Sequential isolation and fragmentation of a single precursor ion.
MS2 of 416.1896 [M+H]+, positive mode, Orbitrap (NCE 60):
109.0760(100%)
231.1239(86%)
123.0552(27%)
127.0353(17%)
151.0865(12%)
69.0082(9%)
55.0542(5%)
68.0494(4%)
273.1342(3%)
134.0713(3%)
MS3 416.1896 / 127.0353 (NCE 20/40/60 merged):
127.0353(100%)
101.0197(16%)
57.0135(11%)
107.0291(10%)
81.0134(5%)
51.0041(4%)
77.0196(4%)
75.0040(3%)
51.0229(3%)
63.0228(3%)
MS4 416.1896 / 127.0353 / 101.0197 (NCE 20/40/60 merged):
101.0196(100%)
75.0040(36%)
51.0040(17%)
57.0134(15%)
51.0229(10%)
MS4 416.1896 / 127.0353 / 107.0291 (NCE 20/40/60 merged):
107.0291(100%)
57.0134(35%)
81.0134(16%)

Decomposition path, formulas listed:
C21H24F2N5O2+, minus C14H19N5O2 gives C7H5F2+, minus C2H2 gives C5H3F2+
C21H24F2N5O2+, minus C14H19N5O2 gives C7H5F2+, minus FH gives C7H4F+
Identify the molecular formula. C21H23F2N5O2
Structure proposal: Cc1nn(-c2nc(=O)c(C)c(C)[nH]2)c(C)c1CCC(=O)NCc1c(F)cccc1F
